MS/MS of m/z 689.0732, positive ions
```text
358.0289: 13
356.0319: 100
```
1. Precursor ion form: [2M+Na]+
2. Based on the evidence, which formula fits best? C12H13F2N3O2S2
3. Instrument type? Bruker timsTOF Pro 2
4. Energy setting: 40 eV
5. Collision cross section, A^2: 247.9
